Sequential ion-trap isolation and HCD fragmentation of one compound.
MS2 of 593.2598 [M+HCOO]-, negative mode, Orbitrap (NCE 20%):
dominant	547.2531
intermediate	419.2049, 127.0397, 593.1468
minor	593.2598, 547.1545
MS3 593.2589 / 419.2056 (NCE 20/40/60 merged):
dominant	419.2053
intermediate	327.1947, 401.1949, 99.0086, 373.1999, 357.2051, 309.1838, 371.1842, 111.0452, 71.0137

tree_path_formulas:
C30H41O12-, minus C7H10O5 gives C23H31O7-
FORMULA	C29H40O10
CLASS	Steroids and steroid derivatives / Steroid lactones
SMILES	C1CC2(C)C(O)(C3=CC(=O)OC3)CCC2(O)C2CCC3CC4OC5OC(C)CC(O)C5(O)OC4CC3(C=O)C12
